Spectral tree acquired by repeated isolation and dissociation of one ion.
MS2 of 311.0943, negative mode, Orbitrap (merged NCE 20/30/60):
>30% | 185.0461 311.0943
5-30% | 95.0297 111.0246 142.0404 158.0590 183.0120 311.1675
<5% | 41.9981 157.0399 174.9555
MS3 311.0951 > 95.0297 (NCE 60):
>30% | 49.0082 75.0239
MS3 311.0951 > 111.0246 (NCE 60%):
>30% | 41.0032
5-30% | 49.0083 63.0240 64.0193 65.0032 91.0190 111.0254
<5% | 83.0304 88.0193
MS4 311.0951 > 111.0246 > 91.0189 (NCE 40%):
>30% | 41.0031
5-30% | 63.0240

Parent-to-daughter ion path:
C16H12FN4O2- -(C10H8N4O2)-> C6H4F-
C16H12FN4O2- -(C10H8N4O)-> C6H4FO- -(FH)-> C6H3O-
Adduct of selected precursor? [M-H]-. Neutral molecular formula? C16H13FN4O2. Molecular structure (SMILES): COc1ccc(F)cc1C(=O)Nc1cccc(-c2ncn[nH]2)c1.
